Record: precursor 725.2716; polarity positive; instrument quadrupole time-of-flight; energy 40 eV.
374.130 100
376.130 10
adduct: [2M+Na]+
formula: C20H21N3OS
fragments: 374.130 C20H21N3NaOS+
